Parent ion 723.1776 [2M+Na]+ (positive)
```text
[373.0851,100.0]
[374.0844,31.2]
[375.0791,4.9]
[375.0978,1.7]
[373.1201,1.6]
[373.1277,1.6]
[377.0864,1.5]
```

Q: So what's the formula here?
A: C16H18N2O5S
Q: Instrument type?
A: Bruker timsTOF Pro 2
Q: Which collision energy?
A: 40 eV
Q: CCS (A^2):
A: 243.9
